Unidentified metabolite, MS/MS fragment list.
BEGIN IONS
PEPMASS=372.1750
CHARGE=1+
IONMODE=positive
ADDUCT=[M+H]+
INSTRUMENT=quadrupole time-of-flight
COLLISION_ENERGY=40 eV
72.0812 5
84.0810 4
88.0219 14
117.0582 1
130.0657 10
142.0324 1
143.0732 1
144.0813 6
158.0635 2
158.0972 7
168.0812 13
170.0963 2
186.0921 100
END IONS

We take [M+H]+, so the intact neutral weighs 372.1750 - 1.0073 = 371.1677 Da.
69 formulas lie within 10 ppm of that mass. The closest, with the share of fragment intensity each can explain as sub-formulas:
C13H25N9S2 +0.8 ppm, 92%
C11H27FN7O2PS +2.3 ppm, 100%
C20H25N3O2S +2.6 ppm, 100%
C10H23F2N9O2S +3.7 ppm, 96%
Tie-break: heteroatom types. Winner C20H25N3O2S (+2.6 ppm, RDBE 10); runner-up C11H27FN7O2PS needs more element kinds.
Formulas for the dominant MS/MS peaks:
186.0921 C12H12NO+, loss of C8H14N2OS
168.0812 C12H10N+, loss of C8H16N2O2S
158.0972 C11H12N+, loss of C9H14N2O2S
144.0813 C10H10N+, loss of C10H16N2O2S
130.0657 C9H8N+, loss of C11H18N2O2S; indolylmethyl (quinolinium)
88.0219 C3H6NS+, loss of C17H20N2O2
72.0812 C4H10N+, loss of C16H16N2O2S
Substructures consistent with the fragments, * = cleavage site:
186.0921 *C(=O)CCCc1c[nH]c2ccccc12
158.0972 *CCCc1c[nH]c2ccccc12
144.0813 *CCc1c[nH]c2ccccc12
130.0657 *Cc1c[nH]c2ccccc12
Structure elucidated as O=C(C1CSCN1C(=O)CCCc1c[nH]c2ccccc12)N1CCCC1; its formula is C20H25N3O2S.
